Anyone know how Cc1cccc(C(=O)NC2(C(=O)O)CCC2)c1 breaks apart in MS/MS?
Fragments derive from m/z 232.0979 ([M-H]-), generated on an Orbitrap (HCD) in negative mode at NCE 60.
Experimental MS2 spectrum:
1) 40.019 ... 31% [C2H2N-]
2) 41.998 ... 98% [CNO-]
3) 44.998 ... 88% [CHO2-]
4) 91.055 ... 58% [C7H7-]
5) 111.025 ... 32%
6) 133.066 ... 100%
7) 160.077 ... 57% [C10H10NO-]
